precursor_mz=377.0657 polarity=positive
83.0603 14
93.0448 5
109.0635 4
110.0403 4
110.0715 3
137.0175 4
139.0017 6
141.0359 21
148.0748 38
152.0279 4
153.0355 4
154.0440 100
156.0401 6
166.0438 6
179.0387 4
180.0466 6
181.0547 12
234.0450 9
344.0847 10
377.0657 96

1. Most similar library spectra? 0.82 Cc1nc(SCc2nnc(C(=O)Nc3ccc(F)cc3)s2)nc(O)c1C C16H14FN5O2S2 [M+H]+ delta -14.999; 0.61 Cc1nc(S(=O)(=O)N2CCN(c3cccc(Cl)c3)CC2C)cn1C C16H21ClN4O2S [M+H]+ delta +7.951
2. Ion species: [M+H]+
3. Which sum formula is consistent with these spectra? C15H13FN6OS2
4. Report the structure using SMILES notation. Cc1cc(N)nc(SCc2nnc(C(=O)Nc3ccc(F)cc3)s2)n1
5. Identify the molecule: 5-{[(4-amino-6-methylpyrimidin-2-yl)sulfanyl]methyl}-N-(4-fluorophenyl)-1,3,4-thiadiazole-2-carboxamide
6. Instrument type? Bruker timsTOF Pro 2
7. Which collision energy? 20/40/60 eV combined
8. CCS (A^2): 191.9
